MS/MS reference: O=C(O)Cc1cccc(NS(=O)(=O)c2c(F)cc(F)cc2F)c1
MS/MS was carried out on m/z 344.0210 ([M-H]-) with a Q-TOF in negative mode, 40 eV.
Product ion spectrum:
strong (>30%): 196.0571 215.0558 216.0624 280.0256
medium (5-30%): 111.0054 [C6HF2-] 131.0117 [C6H2F3-] 176.0518 278.0090 [C13H6F2NO2S-] 279.0161
weak (<5%): 195.0473 279.0233
Ion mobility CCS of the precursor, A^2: 167.6
